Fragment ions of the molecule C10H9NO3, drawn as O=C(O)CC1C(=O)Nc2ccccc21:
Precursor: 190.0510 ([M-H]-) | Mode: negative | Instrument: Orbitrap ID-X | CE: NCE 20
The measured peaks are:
128.0502 30 C9H6N-
144.0452 150 C9H6NO-
146.0609 999 C9H8NO-
172.0401 33 C10H6NO2-
190.0507 172 C10H8NO3-
